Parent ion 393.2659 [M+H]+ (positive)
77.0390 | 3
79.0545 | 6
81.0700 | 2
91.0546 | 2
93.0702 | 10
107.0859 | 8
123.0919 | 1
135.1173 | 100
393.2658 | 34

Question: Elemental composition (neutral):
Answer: C24H32N4O
Question: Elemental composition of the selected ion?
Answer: C24H33N4O+
Question: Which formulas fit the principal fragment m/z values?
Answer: 135.1173 C10H15+; 107.0859 C8H11+; 93.0702 C7H9+; 79.0545 C6H7+
Question: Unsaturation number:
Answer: 11
Question: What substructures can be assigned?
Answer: amide; aniline nitrogen; benzene ring; pyrazole
Question: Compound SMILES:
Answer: Cc1nn(C)c(C)c1CC(=O)Nc1ccccc1NC12CC3CC(CC(C3)C1)C2
Question: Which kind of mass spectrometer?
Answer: Bruker timsTOF Pro 2
Question: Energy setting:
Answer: stepped 20/40/60 eV
Question: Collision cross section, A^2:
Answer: 196.6
